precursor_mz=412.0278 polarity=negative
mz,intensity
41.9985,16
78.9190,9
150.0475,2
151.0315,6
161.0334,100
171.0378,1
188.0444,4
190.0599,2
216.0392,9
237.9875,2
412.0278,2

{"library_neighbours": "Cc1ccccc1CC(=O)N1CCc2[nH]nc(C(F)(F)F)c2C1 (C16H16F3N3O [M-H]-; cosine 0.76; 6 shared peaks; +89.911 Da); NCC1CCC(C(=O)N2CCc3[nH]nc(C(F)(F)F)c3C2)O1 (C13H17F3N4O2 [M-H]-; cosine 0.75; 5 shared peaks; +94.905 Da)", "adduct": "[M-H]-", "formula": "C17H15BrF3N3O", "diagnostic_ions": "78.9190 = bromide, 41.9985 = cyanate", "groups": "amide; benzene ring; pyrazole; trifluoromethyl; aryl bromide", "smiles": "O=C(N1CCc2[nH]nc(C(F)(F)F)c2C1)C1(c2ccc(Br)cc2)CC1", "instrument": "Orbitrap ID-X", "collision_energy": "NCE 45%"}
